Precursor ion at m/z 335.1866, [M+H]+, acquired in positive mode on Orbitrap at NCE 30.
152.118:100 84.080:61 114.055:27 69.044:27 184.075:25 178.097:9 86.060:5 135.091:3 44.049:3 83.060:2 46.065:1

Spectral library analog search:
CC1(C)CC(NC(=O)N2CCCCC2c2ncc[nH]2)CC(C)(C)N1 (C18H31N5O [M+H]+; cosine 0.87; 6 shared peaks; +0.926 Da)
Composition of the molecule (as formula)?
C20H22N4O
Key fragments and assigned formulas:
184.075 C12H10NO+, 178.097 C9H12N3O+, 152.118 C8H14N3+, 135.091 C8H11N2+, 86.060 C4H8NO+, 84.080 C5H10N+, 69.044 C3H5N2+, 44.049 C2H6N+
Tentative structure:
O=C(c1ccc(Cc2ccccc2)[nH]1)N1CCCCC1c1ncc[nH]1
